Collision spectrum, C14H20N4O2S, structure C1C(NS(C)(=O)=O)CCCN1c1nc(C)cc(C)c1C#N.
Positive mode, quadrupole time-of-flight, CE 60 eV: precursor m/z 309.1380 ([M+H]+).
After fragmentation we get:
# peak_mz  Height  ion
131.0613  100.0  C8H7N2+
186.1034  68.8  C11H12N3+
104.0501  65.4  C7H6N+
160.0879  60.6  C9H10N3+
172.0875  42.9  C10H10N3+
77.0388  31.7
171.0816  25.9
133.0767  22.9  C8H9N2+
185.0963  20.6
159.0924  15.8  C10H11N2+
147.0820  14.8
148.0875  14.4  C8H10N3+
198.1033  12.7  C12H12N3+
118.0568  12.0  C4H10N2S+
106.0659  11.8  C7H8N+
184.0877  10.4  C11H10N3+
Ion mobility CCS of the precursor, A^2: 167.8
